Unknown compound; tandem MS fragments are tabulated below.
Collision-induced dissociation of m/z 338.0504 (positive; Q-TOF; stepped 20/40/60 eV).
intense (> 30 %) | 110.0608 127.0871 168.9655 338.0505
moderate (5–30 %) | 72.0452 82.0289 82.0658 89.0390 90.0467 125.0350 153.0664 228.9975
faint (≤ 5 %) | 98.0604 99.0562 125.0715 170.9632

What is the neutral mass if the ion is [M+H]+? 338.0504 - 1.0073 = 337.0431 Da.
The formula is C14H16BrN3O2 (+1.6 ppm, RDBE 8).
With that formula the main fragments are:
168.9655 C7H6Br+, loss of C7H11N3O2
153.0664 C7H9N2O2+, loss of C7H8BrN
127.0871 C6H11N2O+, loss of C8H6BrNO
125.0350 C5H5N2O2+, loss of C9H12BrN
110.0608 C6H8NO+, loss of C8H9BrN2O
90.0467 C7H6+, loss of C7H11BrN3O2
89.0390 C7H5+, loss of C7H12BrN3O2
82.0658 C5H8N+, loss of C9H9BrN2O2
72.0452 C3H6NO+, loss of C11H11BrN2O
Which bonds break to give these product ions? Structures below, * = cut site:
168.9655 *Cc1cccc(Br)c1
153.0664 *C(=O)NCc1cc(CC)no1
127.0871 *NCc1cc(CC)no1
125.0350 *C(=O)NCc1cc(*)no1
Identified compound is 1-[(3-bromophenyl)methyl]-3-[(3-ethyl-1,2-oxazol-5-yl)methyl]urea; C14H16BrN3O2; CCc1cc(CNC(=O)NCc2cccc(Br)c2)on1
